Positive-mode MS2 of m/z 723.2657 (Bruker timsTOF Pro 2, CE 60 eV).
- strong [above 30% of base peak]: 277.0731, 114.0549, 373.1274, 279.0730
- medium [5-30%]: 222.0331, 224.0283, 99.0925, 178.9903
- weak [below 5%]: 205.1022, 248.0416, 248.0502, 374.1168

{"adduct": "[2M+Na]+", "neutral_mass": "350.1379", "formula": "C19H18N4O3", "name": "N-[2-(propylcarbamoyl)phenyl]-5-(pyridin-4-yl)-1,2-oxazole-3-carboxamide", "smiles": "CCCNC(=O)c1ccccc1NC(=O)c1cc(-c2ccncc2)on1"}
